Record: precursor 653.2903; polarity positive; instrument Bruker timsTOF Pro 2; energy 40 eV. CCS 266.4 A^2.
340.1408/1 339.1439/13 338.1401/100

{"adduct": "[2M+Na]+", "formula": "C15H25NO4S", "fragments": "338.1401 C15H25NNaO4S+", "rdbe": "4"}
